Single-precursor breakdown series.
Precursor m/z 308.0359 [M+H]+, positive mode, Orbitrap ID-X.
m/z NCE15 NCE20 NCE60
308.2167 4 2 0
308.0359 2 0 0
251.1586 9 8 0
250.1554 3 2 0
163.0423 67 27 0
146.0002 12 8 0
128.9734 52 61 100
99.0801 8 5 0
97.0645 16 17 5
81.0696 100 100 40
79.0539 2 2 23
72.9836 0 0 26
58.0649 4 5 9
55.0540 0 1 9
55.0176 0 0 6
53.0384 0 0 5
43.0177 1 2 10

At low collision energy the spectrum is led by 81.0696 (C6H9+); at high energy, 128.9734 (C5H2ClO2+) takes over.
fragments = 163.0423 C6H11O3S+, 146.0002 C5H5ClNO2+, 128.9734 C5H2ClO2+, 97.0645 C6H9O+, 81.0696 C6H9+, 79.0539 C6H7+, 72.9836 C3H2Cl+
formula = C11H14ClNO5S
smiles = O=C(NS(=O)(=O)CC1CCCCO1)c1ccc(Cl)o1
